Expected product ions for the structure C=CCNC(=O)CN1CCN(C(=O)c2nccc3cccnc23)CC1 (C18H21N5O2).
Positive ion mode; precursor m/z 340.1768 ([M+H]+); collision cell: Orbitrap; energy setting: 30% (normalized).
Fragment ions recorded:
70.0651=4 = C4H8N+
97.0760=6 = C5H9N2+
98.0838=9 = C5H10N2+
99.0917=36 = C5H11N2+
131.0604=34 = C8H7N2+
147.0554=21
168.1134=2 = C8H14N3O+
182.1290=8 = C9H16N3O+
186.0665=6 = C10H8N3O+
200.0820=45 = C11H10N3O+
226.0980=2 = C13H12N3O+
227.1296=3 = C13H15N4+
237.1140=3 = C14H13N4+
239.1296=2 = C14H15N4+
255.1244=100 = C14H15N4O+
340.1771=13 = C18H22N5O2+
